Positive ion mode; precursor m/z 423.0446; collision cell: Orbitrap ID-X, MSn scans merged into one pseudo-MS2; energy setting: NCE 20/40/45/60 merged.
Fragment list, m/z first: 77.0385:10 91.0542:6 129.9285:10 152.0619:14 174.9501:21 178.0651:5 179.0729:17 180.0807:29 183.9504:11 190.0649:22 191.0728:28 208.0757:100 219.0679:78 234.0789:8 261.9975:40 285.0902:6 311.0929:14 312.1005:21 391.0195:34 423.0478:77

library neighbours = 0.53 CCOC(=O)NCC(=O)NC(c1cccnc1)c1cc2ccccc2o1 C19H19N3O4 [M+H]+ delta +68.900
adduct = [M+H]+
formula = C20H15BrN4O2
smiles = COC(=O)c1ccccc1Nc1c(-c2ccccc2)nc2cnc(Br)cn12
name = METHYL 2-({6-BROMO-2-PHENYLIMIDAZO[1,2-A]PYRAZIN-3-YL}AMINO)BENZOATE
